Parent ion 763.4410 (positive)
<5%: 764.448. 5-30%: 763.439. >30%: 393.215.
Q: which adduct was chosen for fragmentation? [2M+Na]+. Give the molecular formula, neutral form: C22H30N2O3. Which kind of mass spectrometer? Bruker timsTOF Pro 2. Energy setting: 20 eV. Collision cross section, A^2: 273.3.
